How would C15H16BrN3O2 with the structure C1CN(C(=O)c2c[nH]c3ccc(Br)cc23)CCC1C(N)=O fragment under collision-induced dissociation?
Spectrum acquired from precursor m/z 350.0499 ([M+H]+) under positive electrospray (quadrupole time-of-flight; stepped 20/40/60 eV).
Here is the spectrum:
84.082 (11), 112.076 (52), 129.103 (75), 143.037 (21), 193.960 (11), 221.955 (100), 350.052 (14)
